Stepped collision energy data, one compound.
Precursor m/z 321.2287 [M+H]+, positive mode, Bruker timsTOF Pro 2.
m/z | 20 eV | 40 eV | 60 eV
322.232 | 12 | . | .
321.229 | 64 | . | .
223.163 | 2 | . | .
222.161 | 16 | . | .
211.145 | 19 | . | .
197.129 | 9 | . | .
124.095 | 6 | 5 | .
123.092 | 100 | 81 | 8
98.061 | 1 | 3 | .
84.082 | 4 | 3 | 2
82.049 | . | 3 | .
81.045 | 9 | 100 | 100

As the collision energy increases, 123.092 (C7H11N2+) gives way to 81.045 (C4H5N2+) as the dominant ion.
fragments: 222.161 C12H20N3O+; 211.145 C11H19N2O2+; 123.092 C7H11N2+; 81.045 C4H5N2+
formula: C17H28N4O2
smiles: C1C(OC)CN(Cc2cnn(C(C)C)c2)C1C(=O)N1CCCC1
